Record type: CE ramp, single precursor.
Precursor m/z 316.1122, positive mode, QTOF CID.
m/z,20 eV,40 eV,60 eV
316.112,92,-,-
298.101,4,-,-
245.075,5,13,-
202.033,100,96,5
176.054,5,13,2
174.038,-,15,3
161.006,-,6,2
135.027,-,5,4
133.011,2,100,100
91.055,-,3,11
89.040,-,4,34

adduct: [M+H]+
fragments: 245.075 C13H13N2OS+; 202.033 C11H8NOS+; 176.054 C10H10NS+; 174.038 C10H8NS+
formula: C16H17N3O2S
smiles: Cc1nc(-c2ccccc2)c(C(=O)NC2CCN(C)C2=O)s1
